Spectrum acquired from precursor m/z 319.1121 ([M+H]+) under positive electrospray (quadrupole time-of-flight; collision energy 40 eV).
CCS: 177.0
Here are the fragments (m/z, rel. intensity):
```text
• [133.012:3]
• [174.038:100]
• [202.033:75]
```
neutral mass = 318.1038
candidate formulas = C8H20ClFN6O2S (+2.3 ppm), C16H18N2O3S (+3.2 ppm), C8H22N4O5S2 (+5.2 ppm), C11H25Cl2N2O2P (+5.5 ppm), C10H19N6O2PS (+6.4 ppm); 65 CHNOPSFCl formulas within 10 ppm
formula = C16H18N2O3S
smiles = Cc1nc(-c2cccc(C(=O)N3CC(O)CC3CO)c2)cs1
